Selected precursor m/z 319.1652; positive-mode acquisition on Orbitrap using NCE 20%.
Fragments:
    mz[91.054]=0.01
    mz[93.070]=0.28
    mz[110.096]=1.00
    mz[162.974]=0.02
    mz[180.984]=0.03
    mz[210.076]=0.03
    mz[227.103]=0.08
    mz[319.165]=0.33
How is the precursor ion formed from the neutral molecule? [M+H]+. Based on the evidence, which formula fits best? C17H22N2O4. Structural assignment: COc1cc(NC(=O)N2C3C=CCC2CC3)cc(OC)c1OC.
